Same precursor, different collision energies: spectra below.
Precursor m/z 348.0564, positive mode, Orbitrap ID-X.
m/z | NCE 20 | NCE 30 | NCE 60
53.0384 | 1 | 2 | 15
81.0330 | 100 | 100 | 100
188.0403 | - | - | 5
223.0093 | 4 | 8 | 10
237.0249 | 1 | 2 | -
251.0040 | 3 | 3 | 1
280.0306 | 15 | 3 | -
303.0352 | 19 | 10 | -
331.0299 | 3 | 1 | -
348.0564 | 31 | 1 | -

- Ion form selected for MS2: [M+H]+
- Identify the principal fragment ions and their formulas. 280.0306 C12H11ClN3OS+, 223.0093 C10H8ClN2S+, 81.0330 C5H5O+, 53.0384 C4H5+
- State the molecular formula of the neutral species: C16H14ClN3O2S
- Best-matching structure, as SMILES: O=C(Cc1csc(Nc2cccc(Cl)c2)n1)NCc1ccco1
